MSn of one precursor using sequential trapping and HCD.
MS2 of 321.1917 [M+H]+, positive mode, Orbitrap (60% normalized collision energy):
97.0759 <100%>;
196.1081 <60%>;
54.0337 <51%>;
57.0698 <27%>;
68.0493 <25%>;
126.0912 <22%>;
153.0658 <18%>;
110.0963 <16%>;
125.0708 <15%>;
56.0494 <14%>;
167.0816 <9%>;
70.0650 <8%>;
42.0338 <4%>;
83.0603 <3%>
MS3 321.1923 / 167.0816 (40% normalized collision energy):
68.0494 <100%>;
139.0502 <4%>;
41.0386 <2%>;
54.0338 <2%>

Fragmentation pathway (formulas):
C16H25N4O3+, minus C8H14N2O gives C8H11N2O2+
Formula	C16H24N4O3
Smiles	n1c(C(C)(C)C)coc1CN1CCN2C(=O)N(CC)C(=O)C2C1
